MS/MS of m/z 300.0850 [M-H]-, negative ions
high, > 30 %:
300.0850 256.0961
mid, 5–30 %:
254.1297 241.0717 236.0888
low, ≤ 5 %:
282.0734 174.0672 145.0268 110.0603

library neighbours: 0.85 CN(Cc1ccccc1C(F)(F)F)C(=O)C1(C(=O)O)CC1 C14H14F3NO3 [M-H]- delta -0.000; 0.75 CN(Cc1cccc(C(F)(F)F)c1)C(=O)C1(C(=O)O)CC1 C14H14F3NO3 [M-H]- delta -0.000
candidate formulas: C14H14F3NO3 (-1.0 ppm), C11H21ClFNO3S (+2.7 ppm), C7H20ClN7S2 (+4.2 ppm), C11H16ClN5O3 (-6.3 ppm), C9H21Cl2N5S (+9.3 ppm); 42 CHNOPSFCl formulas within 10 ppm
formula: C14H14F3NO3
fragments: 256.0961 C13H13F3NO-; 241.0717 C12H10F3NO-; 236.0888 C13H12F2NO-
smiles: CC(NC(=O)C1CC1C(=O)O)c1ccc(C(F)(F)F)cc1
instrument: Bruker timsTOF Pro 2
collision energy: 20 eV
ccs: 178.6
